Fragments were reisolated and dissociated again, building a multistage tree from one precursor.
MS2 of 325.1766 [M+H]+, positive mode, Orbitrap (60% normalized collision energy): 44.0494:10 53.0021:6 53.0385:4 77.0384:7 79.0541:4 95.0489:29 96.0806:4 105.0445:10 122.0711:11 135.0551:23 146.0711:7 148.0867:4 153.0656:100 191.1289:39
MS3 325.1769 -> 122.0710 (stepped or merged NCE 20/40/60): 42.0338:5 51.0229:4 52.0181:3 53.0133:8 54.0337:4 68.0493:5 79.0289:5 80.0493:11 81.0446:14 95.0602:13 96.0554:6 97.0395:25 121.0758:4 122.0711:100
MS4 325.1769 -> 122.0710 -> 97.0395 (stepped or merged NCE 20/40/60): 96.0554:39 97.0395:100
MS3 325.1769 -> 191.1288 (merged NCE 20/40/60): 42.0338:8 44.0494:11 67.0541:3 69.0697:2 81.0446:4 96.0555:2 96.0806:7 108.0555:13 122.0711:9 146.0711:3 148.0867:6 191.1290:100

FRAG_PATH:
C17H21N6O+ -(C11H13N3O)-> C6H8N3+
C17H21N6O+ -(C7H6N2O)-> C10H15N4+
Deduce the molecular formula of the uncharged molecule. C17H20N6O. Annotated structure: O=C(c1cc(C2CC2)[nH]n1)N1CC2CN(c3ncccn3)CC2C1.
